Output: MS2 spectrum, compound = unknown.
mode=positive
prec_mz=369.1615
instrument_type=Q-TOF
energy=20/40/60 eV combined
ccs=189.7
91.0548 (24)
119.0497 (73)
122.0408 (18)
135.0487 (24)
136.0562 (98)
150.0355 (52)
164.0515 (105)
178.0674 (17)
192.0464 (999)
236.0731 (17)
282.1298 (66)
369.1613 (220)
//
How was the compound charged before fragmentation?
[M+H]+
Mass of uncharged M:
368.1536
Deduce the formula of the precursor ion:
C21H22FN2O3+
Which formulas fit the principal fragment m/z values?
282.1298 C18H17FNO+, 192.0464 C10H7FNO2+, 164.0515 C9H7FNO+, 150.0355 C8H5FNO+, 136.0562 C8H7FN+
Indicative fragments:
91.0548 = benzyl/tropylium
What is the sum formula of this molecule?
C21H21FN2O3
From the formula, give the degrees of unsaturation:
12
Resolved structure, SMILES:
Cc1ccccc1C1CN(C(=O)c2cc3c(cc2F)NC(=O)CC3)CCO1
